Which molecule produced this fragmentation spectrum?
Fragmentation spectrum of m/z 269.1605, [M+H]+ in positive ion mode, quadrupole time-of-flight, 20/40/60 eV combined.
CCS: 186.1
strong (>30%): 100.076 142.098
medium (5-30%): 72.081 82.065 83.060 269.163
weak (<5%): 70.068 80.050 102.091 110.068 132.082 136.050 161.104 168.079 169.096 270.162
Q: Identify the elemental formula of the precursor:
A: C12H21N4O3+
Q: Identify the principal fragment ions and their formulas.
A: 142.098 C6H12N3O+; 100.076 C5H10NO+; 83.060 C4H7N2+
Q: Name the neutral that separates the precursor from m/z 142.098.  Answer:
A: C6H9NO2
Q: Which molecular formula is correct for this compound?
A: C12H20N4O3
Q: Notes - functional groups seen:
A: amide, methoxy, secondary amine, morpholine, pyrazole
Q: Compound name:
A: (2R,3S)-N-[1-(2-methoxyethyl)-1H-pyrazol-4-yl]-2-methylmorpholine-3-carboxamide
Q: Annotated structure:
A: COCCn1cc(NC(=O)C2NCCOC2C)cn1
